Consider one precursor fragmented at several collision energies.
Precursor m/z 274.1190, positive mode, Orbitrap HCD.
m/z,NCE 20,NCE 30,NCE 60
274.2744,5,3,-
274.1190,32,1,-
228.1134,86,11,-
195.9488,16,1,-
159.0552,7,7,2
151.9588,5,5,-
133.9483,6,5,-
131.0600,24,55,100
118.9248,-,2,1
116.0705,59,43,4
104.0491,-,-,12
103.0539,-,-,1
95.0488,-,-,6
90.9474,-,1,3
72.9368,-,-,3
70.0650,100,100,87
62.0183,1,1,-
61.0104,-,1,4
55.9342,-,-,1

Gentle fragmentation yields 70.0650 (C4H8N+) as the main ion, while stronger fragmentation makes 131.0600 (C8H7N2+) the main ion.
Precursor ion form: [M+H]+
Formula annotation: C14H15N3O3
Molecular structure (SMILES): O=C(O)C1CCCN1C(=O)Cc1[nH]nc2ccccc12
